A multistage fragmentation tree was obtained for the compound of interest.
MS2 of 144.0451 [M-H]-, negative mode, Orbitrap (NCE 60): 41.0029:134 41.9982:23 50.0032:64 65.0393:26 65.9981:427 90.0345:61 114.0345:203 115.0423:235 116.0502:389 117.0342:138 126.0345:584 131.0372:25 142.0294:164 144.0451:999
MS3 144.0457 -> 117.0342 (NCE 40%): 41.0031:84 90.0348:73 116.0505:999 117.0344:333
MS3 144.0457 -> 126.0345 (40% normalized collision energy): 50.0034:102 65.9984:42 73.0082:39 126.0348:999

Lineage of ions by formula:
C9H6NO- -(CHN)-> C8H5O-
C9H6NO- -(H2O)-> C9H4N-
{"formula": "C9H7NO", "class": "Indoles", "smiles": "O=Cc1c[nH]c2ccccc12", "name": "INDOLE-3-CARBOXALDEHYDE", "reported_from": "Isatis tinctoria, Taraxacum mongolicum, Taraxacum formosanum, Streptomyces antibioticus, among others"}
